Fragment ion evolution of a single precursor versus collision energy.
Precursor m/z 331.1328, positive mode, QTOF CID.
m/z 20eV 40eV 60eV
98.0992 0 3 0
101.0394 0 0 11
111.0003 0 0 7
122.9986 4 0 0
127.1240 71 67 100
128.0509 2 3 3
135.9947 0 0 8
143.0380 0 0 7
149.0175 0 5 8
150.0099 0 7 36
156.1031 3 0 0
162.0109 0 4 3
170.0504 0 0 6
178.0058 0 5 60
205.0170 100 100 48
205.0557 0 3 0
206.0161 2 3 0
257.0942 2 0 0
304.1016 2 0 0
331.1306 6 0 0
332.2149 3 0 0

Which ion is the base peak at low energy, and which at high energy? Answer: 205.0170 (C10H6ClN2O+) and 127.1240 (C7H15N2+), respectively.
1. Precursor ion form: [M+H]+
2. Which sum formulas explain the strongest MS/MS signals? 205.0170 C10H6ClN2O+; 127.1240 C7H15N2+
3. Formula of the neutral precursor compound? C17H19ClN4O
4. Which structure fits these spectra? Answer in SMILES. O=C(c1c[nH]nc1-c1ccccc1Cl)N1CCC2(CC1)CNC2
